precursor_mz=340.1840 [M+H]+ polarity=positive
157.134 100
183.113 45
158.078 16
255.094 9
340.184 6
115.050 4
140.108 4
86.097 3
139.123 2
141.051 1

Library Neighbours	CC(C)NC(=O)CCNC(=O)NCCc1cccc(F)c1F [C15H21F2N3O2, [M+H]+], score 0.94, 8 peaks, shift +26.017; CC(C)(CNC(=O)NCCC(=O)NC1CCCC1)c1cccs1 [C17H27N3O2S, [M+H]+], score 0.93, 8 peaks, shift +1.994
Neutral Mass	339.1758
Formula	C17H23F2N3O2
Fragments	255.094 C12H13F2N2O2+, 183.113 C9H15N2O2+, 158.078 C8H10F2N+, 157.134 C8H17N2O+, 140.108 C8H14NO+, 115.050 C4H7N2O2+
Smiles	c1(CCNC(=O)NCCC(=O)NC2CCCC2)cc(F)cc(F)c1
Instrument	Bruker timsTOF Pro 2
Collision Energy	20 eV
Ccs	180.8
